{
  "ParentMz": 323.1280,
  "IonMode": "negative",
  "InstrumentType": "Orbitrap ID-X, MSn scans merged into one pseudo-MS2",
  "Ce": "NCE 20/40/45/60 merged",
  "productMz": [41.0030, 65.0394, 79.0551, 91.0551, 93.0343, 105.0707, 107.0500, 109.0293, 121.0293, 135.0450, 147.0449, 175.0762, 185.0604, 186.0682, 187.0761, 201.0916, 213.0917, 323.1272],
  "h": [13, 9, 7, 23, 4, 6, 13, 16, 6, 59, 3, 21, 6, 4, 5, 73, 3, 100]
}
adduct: [M-H]-
neutral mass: 324.1362
formula: C20H20O4
class: Pyranoisoflavonoids
np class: Shikimates and Phenylpropanoids / Isoflavonoids
groups: phenol, benzene ring
smiles: CC1(C)C=Cc2c(ccc3c2OCC(c2ccc(O)cc2O)C3)O1
name: Glabridin
main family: Fabaceae
